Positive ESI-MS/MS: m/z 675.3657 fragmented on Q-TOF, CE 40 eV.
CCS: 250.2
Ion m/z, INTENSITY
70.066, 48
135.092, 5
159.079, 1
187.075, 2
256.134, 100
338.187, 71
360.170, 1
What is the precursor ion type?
[2M+H]+
What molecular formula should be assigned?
C20H23N3O2
Assign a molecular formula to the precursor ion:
C40H47N6O4+
What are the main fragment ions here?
338.187 C20H24N3O2+; 256.134 C16H18NO2+; 70.066 C4H8N+
Key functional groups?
amide, benzene ring, pyrrolidine, furan, pyrazole
Candidate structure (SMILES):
Cc1ccc2c(CC(=O)N3CCCC3c3cnn(C)c3)coc2c1C
